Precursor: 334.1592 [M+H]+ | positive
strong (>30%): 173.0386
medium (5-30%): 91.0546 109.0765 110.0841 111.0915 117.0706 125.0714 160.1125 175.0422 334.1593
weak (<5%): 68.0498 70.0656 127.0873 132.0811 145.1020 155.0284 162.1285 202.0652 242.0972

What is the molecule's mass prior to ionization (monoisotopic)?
333.1511
What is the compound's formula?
C17H23N3O2S
Which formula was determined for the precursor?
C17H24N3O2S+
Fragment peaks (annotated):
162.1285 C11H16N+; 160.1125 C11H14N+; 117.0706 C9H9+; 111.0915 C6H11N2+; 110.0841 C6H10N2+; 109.0765 C6H9N2+; 91.0546 C7H7+; 70.0656 C4H8N+
Informative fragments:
91.0546 = benzyl/tropylium; 70.0656 = pyrrolinium (proline/pyrrolidine immonium)
Suggested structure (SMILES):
c1ccc(CC2CCCN2S(=O)(=O)c2c(C)nn(C)c2C)cc1
MS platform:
Bruker timsTOF Pro 2
Which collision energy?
40 eV
Collision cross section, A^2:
168.2
